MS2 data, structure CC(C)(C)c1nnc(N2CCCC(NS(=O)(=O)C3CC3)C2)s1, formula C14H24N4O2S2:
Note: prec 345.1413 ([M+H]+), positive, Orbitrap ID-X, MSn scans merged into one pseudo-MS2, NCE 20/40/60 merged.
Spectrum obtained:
LARGE [above 30% of base peak]	170.075 / 224.122 / 345.141
MEDIUM [5-30%]	57.070 / 59.990 / 141.048 / 196.090 / 210.106
